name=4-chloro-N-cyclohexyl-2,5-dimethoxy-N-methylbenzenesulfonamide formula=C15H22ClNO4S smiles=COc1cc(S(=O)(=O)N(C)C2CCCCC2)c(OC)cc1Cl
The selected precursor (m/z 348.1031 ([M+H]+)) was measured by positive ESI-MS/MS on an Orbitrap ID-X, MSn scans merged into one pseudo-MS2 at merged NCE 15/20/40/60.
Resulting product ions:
[266.0247,999] [C9H13ClNO4S+] [171.0206,721] [C8H8ClO2+] [252.9931,510] [108.0568,430] [143.0256,417] [C7H8ClO+] [77.0384,344] [C6H5+] [234.9826,340] [C8H8ClO4S+] [125.9865,307]
